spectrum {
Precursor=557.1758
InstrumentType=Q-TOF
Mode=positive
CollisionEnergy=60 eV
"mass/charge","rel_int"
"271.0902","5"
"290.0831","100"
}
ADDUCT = [2M+Na]+
NEUTRAL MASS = 267.0929
FORMULA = C13H17NO3S
